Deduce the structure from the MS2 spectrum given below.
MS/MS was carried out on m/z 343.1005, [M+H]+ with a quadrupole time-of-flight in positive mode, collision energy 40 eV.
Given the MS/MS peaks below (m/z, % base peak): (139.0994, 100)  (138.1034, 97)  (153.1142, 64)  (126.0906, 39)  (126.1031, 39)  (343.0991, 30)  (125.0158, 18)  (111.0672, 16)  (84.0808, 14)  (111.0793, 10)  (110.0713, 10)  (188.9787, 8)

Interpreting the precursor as [M+H]+ gives M = 343.1005 - 1.0073, i.e. 342.0932 Da.
Taking C14H19ClN4O2S from the 97 candidates at 10 ppm (+4.4 ppm error, RDBE 7).
Working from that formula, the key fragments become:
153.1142 C7H13N4+, loss of C7H7ClO2S
139.0994 C6H11N4+, loss of C8H9ClO2S
138.1034 C7H12N3+, loss of C7H8ClNO2S
126.1031 C6H12N3+, loss of C8H8ClNO2S
125.0158 C7H6Cl+, loss of C7H14N4O2S; chlorobenzyl
Annotation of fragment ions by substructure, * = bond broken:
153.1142 *NCc1nnc(C(C)C)n1C
138.1034 *Cc1nnc(C(C)C)n1C
126.1031 *c1nnc(C(C)C)n1C
125.0158 *c1cc(C)ccc1Cl
The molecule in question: 2-chloro-5-methyl-N-{[4-methyl-5-(propan-2-yl)-4H-1,2,4-triazol-3-yl]methyl}benzene-1-sulfonamide (C14H19ClN4O2S), SMILES Cc1ccc(Cl)c(S(=O)(=O)NCc2nnc(C(C)C)n2C)c1.
